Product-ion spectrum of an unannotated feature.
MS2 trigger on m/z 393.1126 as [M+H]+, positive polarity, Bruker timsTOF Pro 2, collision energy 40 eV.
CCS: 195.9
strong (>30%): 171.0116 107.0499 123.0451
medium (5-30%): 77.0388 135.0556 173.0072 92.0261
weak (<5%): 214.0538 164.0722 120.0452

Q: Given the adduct [M+H]+, what is the neutral mass? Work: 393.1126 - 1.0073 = 392.1053 Da.
Formula: C18H20N2O6S, +2.8 ppm, RDBE 10 (one of 177 candidates at 10 ppm).
The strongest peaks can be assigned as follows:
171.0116 C7H7O3S+, loss of C11H14N2O3
123.0451 C7H7O2+, loss of C11H14N2O4S
107.0499 C7H7O+, loss of C11H14N2O5S
92.0261 C6H4O+, loss of C12H17N2O5S
77.0388 C6H5+, loss of C12H16N2O6S; phenyl
Fragment-to-structure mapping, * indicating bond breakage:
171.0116 *S(=O)(=O)c1ccc(OC)cc1
123.0451 *OC(=O)c1ccc(*)cc1
107.0499 *c1ccc(OC)cc1
92.0261 *Oc1ccc(*)cc1
The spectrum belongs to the C18H20N2O6S compound c1cc(OC)ccc1S(=O)(=O)N(C)CC(=O)Nc1ccc(C(=O)OC)cc1.
